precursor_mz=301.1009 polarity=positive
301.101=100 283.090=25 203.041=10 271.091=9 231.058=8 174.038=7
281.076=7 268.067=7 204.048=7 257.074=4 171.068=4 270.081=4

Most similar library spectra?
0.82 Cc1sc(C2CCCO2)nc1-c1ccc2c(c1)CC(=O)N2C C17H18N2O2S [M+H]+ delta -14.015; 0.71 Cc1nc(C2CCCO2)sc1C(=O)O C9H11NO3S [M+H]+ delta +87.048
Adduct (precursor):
[M+H]+
Possible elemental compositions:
C16H16N2O2S (+1.2 ppm), C21H13FO (-4.7 ppm), C18H17ClO2 (+6.4 ppm); 49 CHNOPSFCl formulas within 10 ppm
Which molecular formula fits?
C16H16N2O2S
Exercise: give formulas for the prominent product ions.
283.090 C16H15N2OS+, 271.091 C15H15N2OS+, 268.067 C15H12N2OS+, 257.074 C14H13N2OS+, 231.058 C12H11N2OS+, 204.048 C11H10NOS+, 203.041 C11H9NOS+, 174.038 C10H8NS+
What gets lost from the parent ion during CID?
H2O (water) to 283.090, CH2O (formaldehyde) to 271.091
Functional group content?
lactam, benzene ring, thiazole
Any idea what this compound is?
6-[2-(oxolan-2-yl)-1,3-thiazol-4-yl]-1,2,3,4-tetrahydroquinolin-2-one
What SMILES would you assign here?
c1(C2CCCO2)nc(-c2ccc3c(c2)CCC(=O)N3)cs1
Which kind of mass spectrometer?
Bruker timsTOF Pro 2
Energy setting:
20/40/60 eV combined
Collision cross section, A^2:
173.6
